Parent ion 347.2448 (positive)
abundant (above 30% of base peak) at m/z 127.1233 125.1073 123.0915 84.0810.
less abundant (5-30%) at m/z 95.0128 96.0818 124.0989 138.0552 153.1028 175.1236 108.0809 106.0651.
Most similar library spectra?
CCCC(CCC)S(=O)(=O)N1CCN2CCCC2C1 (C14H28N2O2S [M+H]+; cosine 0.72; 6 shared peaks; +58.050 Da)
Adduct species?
[M+H]+
Molecular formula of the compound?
C19H30N4O2
Connectivity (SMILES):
O=C(C1CC1C(=O)N1CCN2CCCC2C1)N1CCN2CCCC2C1
Which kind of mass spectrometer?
Bruker timsTOF Pro 2
Collision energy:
60 eV
CCS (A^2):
185.3
